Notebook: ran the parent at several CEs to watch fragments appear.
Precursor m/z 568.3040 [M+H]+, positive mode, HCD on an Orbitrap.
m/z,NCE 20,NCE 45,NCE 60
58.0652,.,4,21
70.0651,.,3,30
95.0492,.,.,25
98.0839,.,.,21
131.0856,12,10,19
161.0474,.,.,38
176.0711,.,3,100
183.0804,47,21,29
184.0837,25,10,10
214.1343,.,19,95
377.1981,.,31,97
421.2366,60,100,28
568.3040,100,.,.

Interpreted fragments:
421.2366 C23H29N6O2+, 161.0474 C9H7NO2+, 131.0856 C10H11+, 98.0839 C5H10N2+, 95.0492 C6H7O+, 70.0651 C4H8N+, 58.0652 C3H8N+
Which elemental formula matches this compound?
C32H37N7O3
Chemical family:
Organoheterocyclic compounds > Diazinanes > Piperazines
Structure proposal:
COc1ccc(N(C(=O)Nc2c(C)cccc2C)c2cc(Nc3ccc(N4CCN(C)CC4)cc3)ncn2)c(OC)c1
Name:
HG-9-91-01
